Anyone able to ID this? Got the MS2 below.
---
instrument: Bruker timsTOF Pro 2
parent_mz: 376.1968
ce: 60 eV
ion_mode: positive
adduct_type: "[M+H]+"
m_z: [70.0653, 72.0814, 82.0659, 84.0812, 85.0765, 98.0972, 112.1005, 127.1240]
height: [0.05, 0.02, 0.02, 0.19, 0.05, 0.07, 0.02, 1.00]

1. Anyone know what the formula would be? C16H24F3N5O2
2. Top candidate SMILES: Cc1noc(C2(C(F)(F)F)CCN(C(=O)C(C)(C)N3CCNCC3)C2)n1
